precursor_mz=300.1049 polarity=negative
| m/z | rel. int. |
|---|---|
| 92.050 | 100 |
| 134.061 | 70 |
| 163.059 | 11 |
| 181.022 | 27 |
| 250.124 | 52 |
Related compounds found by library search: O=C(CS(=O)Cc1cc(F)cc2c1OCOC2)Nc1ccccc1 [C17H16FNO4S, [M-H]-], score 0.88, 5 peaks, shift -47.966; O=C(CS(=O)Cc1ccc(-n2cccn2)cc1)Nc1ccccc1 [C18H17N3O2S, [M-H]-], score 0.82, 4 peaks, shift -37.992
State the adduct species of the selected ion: [M-H]-
Suggest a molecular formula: C17H19NO2S
Formula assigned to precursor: C17H18NO2S-
Major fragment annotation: 181.022 C8H7NO2S-; 163.059 C10H11S-; 134.061 C8H8NO-; 92.050 C6H6N-
Predicted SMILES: Cc1ccc(C)c(CS(=O)CC(=O)Nc2ccccc2)c1
Substance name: 2-[(2,5-dimethylphenyl)methanesulfinyl]-N-phenylacetamide
Instrument: Bruker timsTOF Pro 2
Collision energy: 20 eV
Collision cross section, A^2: 183.1
